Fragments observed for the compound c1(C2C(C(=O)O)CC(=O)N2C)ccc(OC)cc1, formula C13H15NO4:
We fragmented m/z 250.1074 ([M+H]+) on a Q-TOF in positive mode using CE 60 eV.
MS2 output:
# INTENSE, above 30% of base peak
91.055 [C7H7+] 102.047 [C8H6+] 103.055 [C8H7+] 115.055 [C9H7+] 131.050 [C9H7O+]
# MODERATE, 5-30%
77.039 [C6H5+] 104.063 [C8H8+] 130.042 [C9H6O+]
